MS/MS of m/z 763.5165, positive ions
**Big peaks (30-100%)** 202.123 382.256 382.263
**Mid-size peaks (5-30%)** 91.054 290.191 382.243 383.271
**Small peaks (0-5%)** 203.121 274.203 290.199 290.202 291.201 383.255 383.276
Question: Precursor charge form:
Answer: [2M+H]+
Question: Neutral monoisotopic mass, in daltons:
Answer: 381.2529
Question: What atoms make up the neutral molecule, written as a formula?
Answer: C22H31N5O
Question: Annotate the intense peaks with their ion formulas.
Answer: 382.263 C22H32N5O+; 202.123 C13H16NO+; 91.054 C7H7+
Question: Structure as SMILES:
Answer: c1ccc(CN2CCC(C(=O)NC3CCc4nnc(C(C)C)n4C3)CC2)cc1
Question: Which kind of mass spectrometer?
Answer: Bruker timsTOF Pro 2
Question: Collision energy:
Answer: 60 eV
Question: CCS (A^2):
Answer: 273.3
